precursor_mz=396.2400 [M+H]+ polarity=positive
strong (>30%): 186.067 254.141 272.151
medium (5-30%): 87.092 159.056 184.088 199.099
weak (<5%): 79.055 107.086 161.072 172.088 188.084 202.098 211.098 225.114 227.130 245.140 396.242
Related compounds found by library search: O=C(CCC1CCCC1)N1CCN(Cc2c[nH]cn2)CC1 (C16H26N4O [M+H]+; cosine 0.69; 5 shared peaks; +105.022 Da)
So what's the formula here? C22H29N5O2
SMILES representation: Cc1ccc(-n2cnnc2)c(C(=O)N2CCN(C(=O)CCC3CCCC3)CC2)c1
Give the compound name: 3-cyclopentyl-1-{4-[5-methyl-2-(4H-1,2,4-triazol-4-yl)benzoyl]piperazin-1-yl}propan-1-one
Instrument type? Bruker timsTOF Pro 2
CE: 40 eV
Collision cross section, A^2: 195.7
